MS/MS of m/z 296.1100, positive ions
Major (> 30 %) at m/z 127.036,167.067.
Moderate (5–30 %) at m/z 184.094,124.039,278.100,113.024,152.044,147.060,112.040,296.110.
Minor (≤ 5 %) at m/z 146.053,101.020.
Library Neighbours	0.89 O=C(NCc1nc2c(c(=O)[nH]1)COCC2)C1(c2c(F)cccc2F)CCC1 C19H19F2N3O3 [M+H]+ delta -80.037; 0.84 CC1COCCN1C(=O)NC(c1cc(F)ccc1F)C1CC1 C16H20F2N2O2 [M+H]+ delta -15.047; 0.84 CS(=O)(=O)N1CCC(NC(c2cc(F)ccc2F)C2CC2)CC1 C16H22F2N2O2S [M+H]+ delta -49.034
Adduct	[M+H]+
Formula	C15H15F2NO3
Rdbe	8
Smiles	O=C(O)C1CC1C(=O)NC(c1cc(F)ccc1F)C1CC1
Instrument	Bruker timsTOF Pro 2
Collision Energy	stepped 20/40/60 eV
Ccs	167.9
